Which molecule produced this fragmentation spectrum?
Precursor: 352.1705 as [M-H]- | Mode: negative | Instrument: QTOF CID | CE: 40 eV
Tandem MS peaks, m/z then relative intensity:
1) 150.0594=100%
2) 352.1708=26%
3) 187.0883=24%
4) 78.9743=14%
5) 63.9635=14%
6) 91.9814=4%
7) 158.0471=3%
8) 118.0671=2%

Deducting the [M-H]- adduct from the precursor gives 352.1705 + 1.0073 = 353.1778 Da.
For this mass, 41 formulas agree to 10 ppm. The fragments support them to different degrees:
C17H27N3O3S +1.3 ppm, 100%
C14H28FN3O4S -1.9 ppm, 100%
C16H32ClNO3S -3.9 ppm, 97%
C10H24FN9O2S +5.7 ppm, 98%
C18H28NO4P +6.2 ppm, 91%
Candidate C17H27N3O3S preferred (+1.3 ppm, RDBE 6); candidates such as C14H28FN3O4S achieve the same coverage only with more heteroatom kinds.
MS2 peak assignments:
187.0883 C11H11N2O-, loss of C6H15NO2S
150.0594 C5H12NO2S-, loss of C12H14N2O
91.9814 CH2NO2S-, loss of C16H24N2O
78.9743 HNO2S-, loss of C17H25N2O
63.9635 O2S-, loss of C17H26N3O
Suggested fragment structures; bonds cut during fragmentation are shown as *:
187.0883 *C1CC(=O)N(CC)C1c1cccnc1
150.0594 *NS(=O)(=O)CC(C)(C)C
78.9743 *NS(*)(=O)=O
What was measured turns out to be CCN1C(=O)CC(CNS(=O)(=O)CC(C)(C)C)C1c1cccnc1, i.e. C17H27N3O3S.
